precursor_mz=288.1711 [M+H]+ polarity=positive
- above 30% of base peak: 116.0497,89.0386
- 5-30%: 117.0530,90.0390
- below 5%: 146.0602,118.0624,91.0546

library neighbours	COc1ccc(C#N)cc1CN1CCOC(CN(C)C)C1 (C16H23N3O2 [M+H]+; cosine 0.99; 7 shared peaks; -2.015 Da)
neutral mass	287.1634
formula	C16H21N3O2
precursor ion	C16H22N3O2+
name	2-{[(5-cyano-2-methoxyphenyl)methyl]amino}cyclohexane-1-carboxamide
smiles	COc1ccc(C#N)cc1CNC1CCCCC1C(N)=O
instrument	Bruker timsTOF Pro 2
collision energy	60 eV
ccs	171.8
